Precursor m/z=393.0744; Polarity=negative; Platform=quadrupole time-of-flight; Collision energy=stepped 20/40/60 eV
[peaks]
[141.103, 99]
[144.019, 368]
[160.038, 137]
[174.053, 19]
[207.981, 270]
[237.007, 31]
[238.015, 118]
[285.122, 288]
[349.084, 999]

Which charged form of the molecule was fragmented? [M-H]-. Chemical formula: C15H17F3N2O5S. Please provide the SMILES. CN(C1(C(N)=O)CCCC1)S(=O)(=O)c1ccc(C(=O)O)c(C(F)(F)F)c1. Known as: 4-[(1-carbamoylcyclopentyl)(methyl)sulfamoyl]-2-(trifluoromethyl)benzoic acid.
